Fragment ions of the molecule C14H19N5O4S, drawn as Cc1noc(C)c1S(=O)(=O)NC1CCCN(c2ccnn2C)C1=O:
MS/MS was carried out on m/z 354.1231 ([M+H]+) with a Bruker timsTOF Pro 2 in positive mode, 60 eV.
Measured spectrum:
# S (above 30% of base peak)
110.072 [C5H8N3+]
# M (5-30%)
81.045 [C4H5N2+]; 99.055; 108.056 [C5H6N3+]; 109.076 [C6H9N2+]; 117.996 [C3H4NO2S+]; 122.071 [C6H8N3+]; 150.103 [C8H12N3+]
